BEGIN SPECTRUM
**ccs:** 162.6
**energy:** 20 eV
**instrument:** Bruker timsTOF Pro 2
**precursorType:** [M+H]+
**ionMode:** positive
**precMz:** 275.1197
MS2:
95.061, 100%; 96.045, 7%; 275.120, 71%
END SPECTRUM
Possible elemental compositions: C7H17ClF2N6O (+1.4 ppm), C15H15FN2O2 (+2.4 ppm), C11H21ClF2O3 (-8.4 ppm); 25 CHNOPSFCl formulas within 10 ppm. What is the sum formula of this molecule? C15H15FN2O2. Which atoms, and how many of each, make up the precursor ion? C15H16FN2O2+. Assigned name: 4-(2-fluorophenoxy)-N-(pyridin-4-yl)butanamide. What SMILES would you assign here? n1ccc(NC(=O)CCCOc2ccccc2F)cc1.
